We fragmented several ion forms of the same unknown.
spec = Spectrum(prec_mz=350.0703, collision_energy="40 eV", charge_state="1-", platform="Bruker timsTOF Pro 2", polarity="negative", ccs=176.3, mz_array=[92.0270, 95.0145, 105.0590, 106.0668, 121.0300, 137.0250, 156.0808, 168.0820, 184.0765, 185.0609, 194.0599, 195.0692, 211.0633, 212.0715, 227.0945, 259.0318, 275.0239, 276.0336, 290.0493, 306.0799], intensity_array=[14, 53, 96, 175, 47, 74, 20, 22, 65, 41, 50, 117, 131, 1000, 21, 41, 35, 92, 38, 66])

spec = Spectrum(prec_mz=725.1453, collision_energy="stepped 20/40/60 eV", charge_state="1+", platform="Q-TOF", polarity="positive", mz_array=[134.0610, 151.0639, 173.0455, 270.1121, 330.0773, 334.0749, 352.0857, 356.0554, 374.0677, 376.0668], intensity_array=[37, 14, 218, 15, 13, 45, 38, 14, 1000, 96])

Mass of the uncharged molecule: 351.0776 from 350.0703 as [M-H]-; 351.0780 from 725.1453 as [2M+Na]+.
FORMULA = C16H17NO6S
FRAGMENTS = from the [M-H]- precursor, 306.0799 C15H16NO4S-; 276.0336 C13H10NO4S-; 121.0300 C7H5O2-; 106.0668 C7H8N-; 105.0590 C7H7N-
SMILES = COc1ccc(OC)c(S(=O)(=O)Nc2ccc(C)cc2C(=O)O)c1
NAME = 2-(2,5-dimethoxybenzenesulfonamido)-5-methylbenzoic acid
